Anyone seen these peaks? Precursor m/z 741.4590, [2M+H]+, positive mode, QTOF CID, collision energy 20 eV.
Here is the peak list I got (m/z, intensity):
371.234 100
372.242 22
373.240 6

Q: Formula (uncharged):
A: C22H30N2O3
Q: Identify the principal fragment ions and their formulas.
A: 371.234 C22H31N2O3+
